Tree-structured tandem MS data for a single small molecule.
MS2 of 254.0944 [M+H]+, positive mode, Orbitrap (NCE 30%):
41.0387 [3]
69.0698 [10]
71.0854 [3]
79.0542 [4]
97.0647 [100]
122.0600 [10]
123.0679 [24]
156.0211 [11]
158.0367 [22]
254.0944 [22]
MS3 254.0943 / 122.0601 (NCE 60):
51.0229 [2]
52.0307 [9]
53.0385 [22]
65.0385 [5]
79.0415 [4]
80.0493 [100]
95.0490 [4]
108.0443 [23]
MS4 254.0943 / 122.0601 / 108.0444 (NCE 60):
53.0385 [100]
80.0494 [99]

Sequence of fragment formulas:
C13H17ClNO2+, minus C6H9ClO gives C7H8NO+, minus CH2 gives C6H6NO+
Q: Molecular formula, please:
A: C13H16ClNO2
Q: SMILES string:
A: COc1ccc(NC(=O)C2CC2(C)C)cc1Cl
